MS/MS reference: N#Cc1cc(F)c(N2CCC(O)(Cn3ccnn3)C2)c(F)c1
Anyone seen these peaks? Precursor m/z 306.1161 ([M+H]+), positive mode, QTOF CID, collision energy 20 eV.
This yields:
306.116 (int. 100)
237.084 (int. 58)
167.042 (int. 58)
70.040 (int. 14)
219.074 (int. 12)
207.074 (int. 3)
